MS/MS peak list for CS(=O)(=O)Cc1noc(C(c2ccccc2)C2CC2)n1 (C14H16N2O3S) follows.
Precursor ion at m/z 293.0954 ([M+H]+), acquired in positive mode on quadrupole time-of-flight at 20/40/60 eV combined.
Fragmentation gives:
91.054 61 C7H7+
115.055 9 C9H7+
116.062 12 C9H8+
117.068 12
129.070 9 C10H9+
131.086 100 C10H11+
132.045 24
293.096 18 C14H17N2O3S+
